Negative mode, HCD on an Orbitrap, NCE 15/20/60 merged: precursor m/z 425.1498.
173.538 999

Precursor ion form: [M+Cl]-. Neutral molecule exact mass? 390.1804. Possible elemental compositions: C21H22N6O2 (-0.1 ppm), C14H27F4N4O2P (-1.0 ppm), C21H30N2OS2 (+1.1 ppm), C15H27ClF4N4O (-1.4 ppm); 53 CHNOPSFCl formulas within 5 ppm. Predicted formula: C21H22N6O2.
